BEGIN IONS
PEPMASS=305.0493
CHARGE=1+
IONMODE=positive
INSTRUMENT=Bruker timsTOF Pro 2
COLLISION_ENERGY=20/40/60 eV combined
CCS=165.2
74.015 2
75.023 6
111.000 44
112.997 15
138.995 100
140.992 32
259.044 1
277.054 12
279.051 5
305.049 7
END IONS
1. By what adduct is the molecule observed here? [M+H]+
2. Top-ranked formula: C15H10ClFN2O2
3. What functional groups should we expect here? amide; lactam; benzene ring; aryl fluoride; aryl chloride
4. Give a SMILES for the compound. C1C(=O)Nc2c(F)cccc2N1C(=O)c1ccc(Cl)cc1
